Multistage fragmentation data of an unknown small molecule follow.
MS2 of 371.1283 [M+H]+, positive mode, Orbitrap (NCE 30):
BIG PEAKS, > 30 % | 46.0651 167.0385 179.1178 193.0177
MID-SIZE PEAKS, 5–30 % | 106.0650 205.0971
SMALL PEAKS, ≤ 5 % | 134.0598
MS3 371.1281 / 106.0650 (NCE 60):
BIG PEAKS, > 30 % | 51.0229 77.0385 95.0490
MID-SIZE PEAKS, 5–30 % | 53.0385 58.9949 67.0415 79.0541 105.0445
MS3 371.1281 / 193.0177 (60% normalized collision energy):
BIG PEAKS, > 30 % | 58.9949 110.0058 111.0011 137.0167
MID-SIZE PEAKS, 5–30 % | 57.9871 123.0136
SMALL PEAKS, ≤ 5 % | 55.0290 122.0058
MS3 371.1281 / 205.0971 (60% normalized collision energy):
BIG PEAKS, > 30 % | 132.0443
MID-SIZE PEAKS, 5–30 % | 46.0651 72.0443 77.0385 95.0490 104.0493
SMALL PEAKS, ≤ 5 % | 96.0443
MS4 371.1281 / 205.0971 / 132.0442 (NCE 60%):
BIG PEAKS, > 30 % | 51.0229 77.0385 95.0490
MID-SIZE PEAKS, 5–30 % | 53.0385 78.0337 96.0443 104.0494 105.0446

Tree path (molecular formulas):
C17H19N6O2S+, minus C10H11N5O2S gives C7H8N+
C17H19N6O2S+, minus C10H14N2O gives C7H5N4OS+
C17H19N6O2S+, minus C6H6N4S gives C11H13N2O2+, minus C3H7NO gives C8H6NO+
formula: C17H18N6O2S
smiles: CN(C)C(=O)Cc1ccccc1NC(=O)Nc1cn[nH]c1-c1nccs1
